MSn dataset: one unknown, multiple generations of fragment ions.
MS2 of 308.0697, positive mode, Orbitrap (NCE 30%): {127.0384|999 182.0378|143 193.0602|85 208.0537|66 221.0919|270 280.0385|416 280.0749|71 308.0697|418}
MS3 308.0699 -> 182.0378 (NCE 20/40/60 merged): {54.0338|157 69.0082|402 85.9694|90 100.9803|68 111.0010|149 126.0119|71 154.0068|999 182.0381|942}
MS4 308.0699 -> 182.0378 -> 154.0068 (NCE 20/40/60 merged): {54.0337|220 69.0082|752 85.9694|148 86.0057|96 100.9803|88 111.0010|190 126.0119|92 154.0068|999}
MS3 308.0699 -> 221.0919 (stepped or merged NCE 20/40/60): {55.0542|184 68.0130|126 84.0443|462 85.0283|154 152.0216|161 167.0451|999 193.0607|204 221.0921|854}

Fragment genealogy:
C13H14N3O4S+ -(C6H6O3)-> C7H8N3OS+ -(C2H4)-> C5H4N3OS+
- By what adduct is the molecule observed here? [M+H]+
- From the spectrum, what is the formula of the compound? C13H13N3O4S
- Proposed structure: COc1coc(C(=O)Nc2nnc(C3CCC3)s2)cc1=O
